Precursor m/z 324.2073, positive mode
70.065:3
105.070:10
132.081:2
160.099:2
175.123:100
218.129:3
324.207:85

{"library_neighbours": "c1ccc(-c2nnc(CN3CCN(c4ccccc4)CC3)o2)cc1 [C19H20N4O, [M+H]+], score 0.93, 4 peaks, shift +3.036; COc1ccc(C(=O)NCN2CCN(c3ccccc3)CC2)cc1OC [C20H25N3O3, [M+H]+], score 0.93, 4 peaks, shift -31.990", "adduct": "[M+H]+", "neutral_mass": "323.1998", "candidate_formulas": "C20H25N3O (+0.8 ppm), C17H26FN3O2 (-2.7 ppm), C15H25F4N3 (+4.8 ppm); 9 CHNOPSFCl formulas within 5 ppm", "formula": "C20H25N3O", "precursor_ion": "C20H26N3O+", "fragments": "218.129 C12H16N3O+; 175.123 C11H15N2+; 105.070 C8H9+", "smiles": "Cc1ccc(CNC(=O)CN2CCN(c3ccccc3)CC2)cc1", "instrument": "Orbitrap ID-X", "collision_energy": "NCE 20%"}
